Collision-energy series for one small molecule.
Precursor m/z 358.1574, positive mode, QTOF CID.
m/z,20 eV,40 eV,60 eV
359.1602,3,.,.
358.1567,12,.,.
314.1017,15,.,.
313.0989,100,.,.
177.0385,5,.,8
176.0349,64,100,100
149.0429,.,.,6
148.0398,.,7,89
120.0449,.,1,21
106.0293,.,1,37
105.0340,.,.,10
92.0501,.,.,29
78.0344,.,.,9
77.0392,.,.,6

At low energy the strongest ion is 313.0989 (C17H14FN2O3+), but at high energy 176.0349 (C9H6NO3+) outgrows it.
{"adduct": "[M+H]+", "fragments": "313.0989 C17H14FN2O3+; 176.0349 C9H6NO3+; 148.0398 C8H6NO2+; 120.0449 C7H6NO+; 106.0293 C6H4NO+", "formula": "C19H20FN3O3", "smiles": "CN(C)C(CNC(=O)c1ccc2c(c1)OCC(=O)N2)c1cccc(F)c1"}
